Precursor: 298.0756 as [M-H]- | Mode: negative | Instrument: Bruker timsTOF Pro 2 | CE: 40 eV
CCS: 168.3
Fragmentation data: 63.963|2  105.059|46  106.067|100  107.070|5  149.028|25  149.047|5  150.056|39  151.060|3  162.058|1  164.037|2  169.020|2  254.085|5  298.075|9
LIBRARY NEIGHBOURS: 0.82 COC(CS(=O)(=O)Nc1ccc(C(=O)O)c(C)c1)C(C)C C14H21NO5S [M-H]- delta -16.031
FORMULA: C13H17NO5S
PRECURSOR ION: C13H16NO5S-
NEUTRAL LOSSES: CO2 (carbon dioxide) to 254.085
SMILES: C1CC1(COC)S(=O)(=O)Nc1cc(C)cc(C(=O)O)c1
